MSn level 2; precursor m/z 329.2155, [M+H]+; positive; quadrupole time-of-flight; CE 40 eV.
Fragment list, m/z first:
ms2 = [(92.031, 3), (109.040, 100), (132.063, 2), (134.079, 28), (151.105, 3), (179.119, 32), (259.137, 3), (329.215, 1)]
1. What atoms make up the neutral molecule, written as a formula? C16H26F2N4O
2. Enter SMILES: CCC(CC)n1nc(C(=O)NC2CCN(CC(F)F)C2)cc1C
3. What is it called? N-[1-(2,2-difluoroethyl)pyrrolidin-3-yl]-5-methyl-1-(pentan-3-yl)-1H-pyrazole-3-carboxamide
